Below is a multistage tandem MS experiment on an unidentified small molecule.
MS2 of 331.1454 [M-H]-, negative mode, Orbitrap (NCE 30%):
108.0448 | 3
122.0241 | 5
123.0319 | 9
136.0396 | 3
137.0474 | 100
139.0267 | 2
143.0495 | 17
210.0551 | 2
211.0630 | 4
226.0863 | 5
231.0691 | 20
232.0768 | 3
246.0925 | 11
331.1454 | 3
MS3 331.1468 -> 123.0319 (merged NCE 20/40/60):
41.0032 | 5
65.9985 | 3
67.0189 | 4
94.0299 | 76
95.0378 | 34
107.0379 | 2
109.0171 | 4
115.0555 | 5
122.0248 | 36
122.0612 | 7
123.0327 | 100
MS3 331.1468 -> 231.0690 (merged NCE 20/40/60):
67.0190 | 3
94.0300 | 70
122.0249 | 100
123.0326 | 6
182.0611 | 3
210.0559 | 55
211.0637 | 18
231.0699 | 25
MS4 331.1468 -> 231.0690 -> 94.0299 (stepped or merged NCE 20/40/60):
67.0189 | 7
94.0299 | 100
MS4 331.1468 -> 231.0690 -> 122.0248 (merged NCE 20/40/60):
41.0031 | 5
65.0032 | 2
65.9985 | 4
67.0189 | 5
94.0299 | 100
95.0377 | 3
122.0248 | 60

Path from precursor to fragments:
C18H20FN2O3- -(C12H15FNO)-> C6H5NO2-
FORMULA	C18H21FN2O3
SMILES	Cc1cc(=O)c(OCc2ccccc2F)cn1CC(=O)NC(C)C
